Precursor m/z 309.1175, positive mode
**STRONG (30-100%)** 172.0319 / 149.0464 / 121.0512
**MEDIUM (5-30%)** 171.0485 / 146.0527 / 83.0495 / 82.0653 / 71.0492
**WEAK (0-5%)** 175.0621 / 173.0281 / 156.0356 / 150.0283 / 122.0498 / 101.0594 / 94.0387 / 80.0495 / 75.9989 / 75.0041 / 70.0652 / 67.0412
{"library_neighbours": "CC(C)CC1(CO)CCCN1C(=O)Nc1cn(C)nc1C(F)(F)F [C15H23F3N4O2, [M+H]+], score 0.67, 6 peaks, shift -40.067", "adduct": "[M+H]+", "formula": "C11H15F3N4O3", "fragments": "172.0319 C6H4F2N3O+, 146.0527 C5H6F2N3+, 121.0512 C5H5N4+, 83.0495 C5H7O+, 71.0492 C4H7O+", "name": "1-[3-(hydroxymethyl)oxolan-3-yl]-3-[1-methyl-3-(trifluoromethyl)-1H-pyrazol-4-yl]urea", "smiles": "Cn1cc(NC(=O)NC2(CO)CCOC2)c(C(F)(F)F)n1", "instrument": "Bruker timsTOF Pro 2", "collision_energy": "60 eV", "ccs": "160.2"}
